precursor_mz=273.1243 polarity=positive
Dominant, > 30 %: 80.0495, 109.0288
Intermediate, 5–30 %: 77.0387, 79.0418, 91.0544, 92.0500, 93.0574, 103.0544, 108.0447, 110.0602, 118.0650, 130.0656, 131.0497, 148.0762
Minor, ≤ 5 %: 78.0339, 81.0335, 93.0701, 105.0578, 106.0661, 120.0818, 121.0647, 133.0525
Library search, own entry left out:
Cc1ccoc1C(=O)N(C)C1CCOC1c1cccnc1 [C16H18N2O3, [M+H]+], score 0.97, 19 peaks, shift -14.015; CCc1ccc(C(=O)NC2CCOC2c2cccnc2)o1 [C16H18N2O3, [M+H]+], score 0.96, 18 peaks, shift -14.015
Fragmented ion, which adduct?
[M+H]+
Monoisotopic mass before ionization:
272.1161
Neutral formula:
C15H16N2O3
Main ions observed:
148.0762 C9H10NO+; 131.0497 C9H7O+; 109.0288 C6H5O2+; 103.0544 C8H7+; 93.0574 C6H7N+; 80.0495 C5H6N+; 79.0418 C5H5N+; 77.0387 C6H5+
How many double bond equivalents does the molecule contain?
9
Q: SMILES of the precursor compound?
C1CC(NC(=O)c2ccoc2C)C(c2cccnc2)O1
MS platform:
Bruker timsTOF Pro 2
Energy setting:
60 eV
CCS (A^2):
165.9
